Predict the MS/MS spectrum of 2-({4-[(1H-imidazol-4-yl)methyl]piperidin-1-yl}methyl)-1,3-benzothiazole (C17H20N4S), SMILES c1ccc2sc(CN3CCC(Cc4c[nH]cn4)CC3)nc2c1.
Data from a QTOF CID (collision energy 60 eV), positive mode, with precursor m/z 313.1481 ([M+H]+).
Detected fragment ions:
| m/z | rel. int. | ion |
|---|---|---|
| 149.110 | 48 |  |
| 135.091 | 54 | C8H11N2+ |
| 133.075 | 45 | C8H9N2+ |
| 91.054 | 75 | C7H7+ |
| 81.045 | 100 | C4H5N2+ |
